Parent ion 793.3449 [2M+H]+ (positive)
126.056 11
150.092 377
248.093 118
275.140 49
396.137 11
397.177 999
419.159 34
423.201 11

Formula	C22H24N2O5
Fragments	397.177 C22H25N2O5+; 248.093 C13H14NO4+; 150.092 C9H12NO+
Smiles	CCOc1ccccc1N1CC(C(=O)N2CCOc3cc(O)ccc3C2)CC1=O
Instrument	Bruker timsTOF Pro 2
Collision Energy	20/40/60 eV combined
Ccs	269.5
